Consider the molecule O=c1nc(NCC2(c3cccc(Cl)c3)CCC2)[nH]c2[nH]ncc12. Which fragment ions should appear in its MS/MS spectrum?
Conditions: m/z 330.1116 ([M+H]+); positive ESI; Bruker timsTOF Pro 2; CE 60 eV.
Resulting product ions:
	152.0574: 5 C5H6N5O+
	135.0307: 56 C5H3N4O+
	129.0703: 9 C10H9+
	128.0624: 4 C10H8+
	125.0160: 100 C7H6Cl+
	116.0627: 7 C9H8+
	115.0549: 6 C9H7+
	110.0350: 3
	99.0000: 9
	90.0473: 7 C7H6+
	89.0391: 19 C7H5+
	79.0294: 3
Ion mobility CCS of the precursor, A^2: 170.6
